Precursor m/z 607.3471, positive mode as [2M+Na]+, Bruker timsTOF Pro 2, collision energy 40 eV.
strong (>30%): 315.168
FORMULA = C16H24N2O3
FRAGMENTS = 315.168 C16H24N2NaO3+
